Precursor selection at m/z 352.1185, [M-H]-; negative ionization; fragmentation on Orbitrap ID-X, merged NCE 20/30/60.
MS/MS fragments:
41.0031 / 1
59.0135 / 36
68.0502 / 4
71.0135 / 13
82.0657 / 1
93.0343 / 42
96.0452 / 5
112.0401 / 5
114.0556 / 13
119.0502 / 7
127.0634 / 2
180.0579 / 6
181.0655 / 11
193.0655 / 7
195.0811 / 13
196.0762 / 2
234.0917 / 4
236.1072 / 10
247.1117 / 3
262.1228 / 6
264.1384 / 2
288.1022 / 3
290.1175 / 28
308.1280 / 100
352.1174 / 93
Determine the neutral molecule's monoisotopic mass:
353.1263
Formula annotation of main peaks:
308.1280 C19H18NO3-; 93.0343 C6H5O-; 59.0135 C2H3O2-
Note: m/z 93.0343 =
C6H5O-
Diagnostic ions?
59.0135 = acetate or sugar cross-ring ion
What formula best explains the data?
C20H19NO5
Please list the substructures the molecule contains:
carboxylic acid; primary amine; benzene ring
Structure, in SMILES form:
NC(CC1c2ccccc2Oc2ccccc21)(C(=O)O)C1CC1C(=O)O
